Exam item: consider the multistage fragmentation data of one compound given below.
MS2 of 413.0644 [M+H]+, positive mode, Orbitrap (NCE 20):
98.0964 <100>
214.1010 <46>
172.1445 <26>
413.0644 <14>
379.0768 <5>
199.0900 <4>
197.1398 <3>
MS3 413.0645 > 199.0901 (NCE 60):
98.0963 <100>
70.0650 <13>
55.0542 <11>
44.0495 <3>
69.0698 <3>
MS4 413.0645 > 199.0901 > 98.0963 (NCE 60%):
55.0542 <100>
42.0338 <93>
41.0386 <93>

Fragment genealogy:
C16H22BrN4O2S+ -(C7H7BrN2O)-> C9H15N2OS+ -(C3H3NOS)-> C6H12N+
{"formula": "C16H21BrN4O2S", "smiles": "O=C(CCN1CCCCC1)NNC(=S)NC(=O)c1ccc(Br)cc1"}
